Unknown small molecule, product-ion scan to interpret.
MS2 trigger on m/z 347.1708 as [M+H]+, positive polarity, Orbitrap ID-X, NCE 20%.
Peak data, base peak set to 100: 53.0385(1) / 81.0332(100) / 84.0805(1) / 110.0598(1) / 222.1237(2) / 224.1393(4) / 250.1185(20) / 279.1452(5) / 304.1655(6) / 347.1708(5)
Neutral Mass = 346.1641
Precursor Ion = C17H23N4O4+
Fragments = 279.1452 C13H19N4O3+; 250.1185 C12H16N3O3+; 81.0332 C5H5O+
Formula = C17H22N4O4
Rdbe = 9
Groups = urea; piperidine; furan
Name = 3-[(3-CYCLOPROPYL-1,2,4-OXADIAZOL-5-YL)METHOXY]-N-[(FURAN-2-YL)METHYL]PIPERIDINE-1-CARBOXAMIDE
Smiles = O=C(NCc1ccco1)N1CCCC(OCc2nc(C3CC3)no2)C1
